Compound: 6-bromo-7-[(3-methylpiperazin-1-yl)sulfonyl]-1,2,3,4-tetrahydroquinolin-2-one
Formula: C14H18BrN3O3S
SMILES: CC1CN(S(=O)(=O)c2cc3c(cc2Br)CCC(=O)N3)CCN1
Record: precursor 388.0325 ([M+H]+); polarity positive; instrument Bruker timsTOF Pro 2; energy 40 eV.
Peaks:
strong (>30%): 85.0766
medium (5-30%): 99.0924 223.9705
weak (<5%): 388.0323
Collision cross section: 182.2
